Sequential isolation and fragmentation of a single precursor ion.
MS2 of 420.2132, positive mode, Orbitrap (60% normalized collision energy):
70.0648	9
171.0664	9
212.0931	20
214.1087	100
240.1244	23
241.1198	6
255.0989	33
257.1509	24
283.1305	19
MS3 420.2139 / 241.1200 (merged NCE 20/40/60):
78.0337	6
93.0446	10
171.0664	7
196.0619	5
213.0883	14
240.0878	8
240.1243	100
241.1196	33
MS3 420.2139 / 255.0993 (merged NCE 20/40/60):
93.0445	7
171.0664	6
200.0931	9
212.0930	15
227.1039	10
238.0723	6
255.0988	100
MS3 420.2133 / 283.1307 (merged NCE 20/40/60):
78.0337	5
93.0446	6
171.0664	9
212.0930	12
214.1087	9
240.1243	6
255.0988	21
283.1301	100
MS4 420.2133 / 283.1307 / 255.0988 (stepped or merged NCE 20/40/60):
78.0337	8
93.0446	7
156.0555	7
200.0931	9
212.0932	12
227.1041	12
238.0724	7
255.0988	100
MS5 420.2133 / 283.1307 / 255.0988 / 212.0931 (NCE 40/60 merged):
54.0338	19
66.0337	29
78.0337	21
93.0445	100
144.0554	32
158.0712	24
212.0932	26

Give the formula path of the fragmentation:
C22H26N7O2+, minus C10H13NO2 gives C12H13N6+
C22H26N7O2+, minus C10H15NO gives C12H11N6O+
C22H26N7O2+, minus C8H11NO gives C14H15N6O+, minus C2H4 gives C12H11N6O+, minus CHNO gives C11H10N5+
Precursor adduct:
[M+H]+
From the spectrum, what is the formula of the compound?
C22H25N7O2
Structure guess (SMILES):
C(C)Oc1ccccc1NC(=O)N1CCN(c2ccc(Nc3cccnc3)nn2)CC1
